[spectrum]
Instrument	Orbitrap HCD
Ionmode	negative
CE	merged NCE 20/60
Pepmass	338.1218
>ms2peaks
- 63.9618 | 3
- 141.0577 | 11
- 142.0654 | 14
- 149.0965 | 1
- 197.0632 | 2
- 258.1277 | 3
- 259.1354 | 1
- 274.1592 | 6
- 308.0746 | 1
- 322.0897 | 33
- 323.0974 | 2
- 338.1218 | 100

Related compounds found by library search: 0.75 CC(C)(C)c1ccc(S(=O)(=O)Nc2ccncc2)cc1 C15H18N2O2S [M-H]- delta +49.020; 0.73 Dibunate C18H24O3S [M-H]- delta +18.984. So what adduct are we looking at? [M-H]-. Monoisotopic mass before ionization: 339.1293. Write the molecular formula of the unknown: C20H21NO2S. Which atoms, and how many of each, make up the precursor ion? C20H20NO2S-. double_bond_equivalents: 11. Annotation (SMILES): c1(C(C)(C)C)ccc(S(=O)(=O)Nc2ccc3ccccc3c2)cc1.
